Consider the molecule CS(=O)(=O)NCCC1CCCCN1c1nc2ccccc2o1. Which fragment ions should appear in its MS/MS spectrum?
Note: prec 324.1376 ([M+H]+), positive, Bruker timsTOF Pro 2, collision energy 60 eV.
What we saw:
MODERATE [5 to 30%]: m/z 201.103 [C12H13N2O+] 133.053 120.045 [C7H6NO+] 119.037 [C7H5NO+] 77.039 [C6H5+] 67.055 [C5H7+] 65.039 [C5H5+]
MAJOR [over 30%]: m/z 173.071 [C10H9N2O+] 147.056 [C8H7N2O+] 135.056 [C7H7N2O+] 134.048 [C7H6N2O+] 93.034
